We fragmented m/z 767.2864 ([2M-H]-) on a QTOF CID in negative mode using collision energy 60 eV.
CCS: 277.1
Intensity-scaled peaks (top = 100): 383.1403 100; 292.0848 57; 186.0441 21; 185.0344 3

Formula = C24H20N2O3
Fragments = 383.1403 C24H19N2O3-, 186.0441 C10H6N2O2-
Smiles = O=C(NCc1ccc(OCc2ccccc2)cc1)c1c[nH]c(=O)c2ccccc12
